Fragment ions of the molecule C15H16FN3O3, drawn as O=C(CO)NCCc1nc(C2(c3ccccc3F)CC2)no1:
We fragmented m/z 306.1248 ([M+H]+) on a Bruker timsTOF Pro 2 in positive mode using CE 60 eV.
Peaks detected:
strong (>30%): 109.0454 115.0548 133.0456
medium (5-30%): 83.0301 101.0392 121.0452 122.0409 135.0612
weak (<5%): 89.0394 102.0347 107.0304 130.0657 137.0641 148.0564 149.0528 160.0567
Collision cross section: 166.0
